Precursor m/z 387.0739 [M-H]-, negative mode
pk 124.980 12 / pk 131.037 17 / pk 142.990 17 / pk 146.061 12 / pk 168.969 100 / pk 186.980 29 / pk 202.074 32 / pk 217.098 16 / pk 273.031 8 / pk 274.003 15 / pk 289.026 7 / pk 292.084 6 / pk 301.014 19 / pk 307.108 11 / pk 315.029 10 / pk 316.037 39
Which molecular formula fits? C19H17ClN2O5
Annotate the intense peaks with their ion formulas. 316.037 C16H11ClNO4-, 307.108 C18H15N2O3-, 292.084 C17H12N2O3-, 217.098 C12H13N2O2-, 202.074 C11H10N2O2-, 146.061 C9H8NO-, 142.990 C6H4ClO2-, 124.980 C6H2ClO-
Name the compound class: Phenols / Benzenediols
Structure, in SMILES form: c1(-c2ccc(OC)cc2)c(C(=O)NCC)noc1-c1cc(Cl)c(O)cc1O
Instrument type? Orbitrap ID-X
CE: NCE 30%
